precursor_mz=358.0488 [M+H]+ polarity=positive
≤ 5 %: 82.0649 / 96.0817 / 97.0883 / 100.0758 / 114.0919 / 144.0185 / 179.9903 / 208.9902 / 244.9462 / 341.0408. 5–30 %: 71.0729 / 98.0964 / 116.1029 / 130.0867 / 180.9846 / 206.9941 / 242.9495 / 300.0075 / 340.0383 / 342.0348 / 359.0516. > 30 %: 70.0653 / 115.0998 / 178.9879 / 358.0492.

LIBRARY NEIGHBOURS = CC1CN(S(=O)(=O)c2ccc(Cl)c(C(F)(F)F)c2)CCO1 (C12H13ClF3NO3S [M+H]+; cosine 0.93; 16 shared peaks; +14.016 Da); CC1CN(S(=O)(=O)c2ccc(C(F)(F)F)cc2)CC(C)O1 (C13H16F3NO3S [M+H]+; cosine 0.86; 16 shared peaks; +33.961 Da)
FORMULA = C13H15ClF3NO3S
SMILES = CC1CN(S(=O)(=O)c2ccc(Cl)c(C(F)(F)F)c2)CC(C)O1
INSTRUMENT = Bruker timsTOF Pro 2
COLLISION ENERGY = 20/40/60 eV combined
CCS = 171.3
